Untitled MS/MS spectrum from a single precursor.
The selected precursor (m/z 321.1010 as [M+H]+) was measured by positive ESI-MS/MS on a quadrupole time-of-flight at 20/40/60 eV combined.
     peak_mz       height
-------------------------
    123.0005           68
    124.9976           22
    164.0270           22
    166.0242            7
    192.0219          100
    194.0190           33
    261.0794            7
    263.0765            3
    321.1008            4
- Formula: C16H17ClN2O3
- Structure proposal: COC(=O)C(NC(=O)c1c(Cl)c2ccccc2n1C)C1CC1
- What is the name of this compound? methyl 2-[(3-chloro-1-methyl-1H-indol-2-yl)formamido]-2-cyclopropylacetate
